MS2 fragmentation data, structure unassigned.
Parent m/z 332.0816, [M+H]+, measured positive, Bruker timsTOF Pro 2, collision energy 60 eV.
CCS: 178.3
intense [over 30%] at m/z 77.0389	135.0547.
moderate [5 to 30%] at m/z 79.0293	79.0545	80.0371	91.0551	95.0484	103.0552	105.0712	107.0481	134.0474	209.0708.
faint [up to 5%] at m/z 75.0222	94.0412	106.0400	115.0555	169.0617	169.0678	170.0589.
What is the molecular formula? C14H13N5O3S
Record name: 4-cyclopropoxy-N-{[1,2,4]triazolo[1,5-a]pyrimidin-2-yl}benzene-1-sulfonamide
Give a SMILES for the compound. C1CC1Oc1ccc(S(=O)(=O)Nc2nc3ncccn3n2)cc1
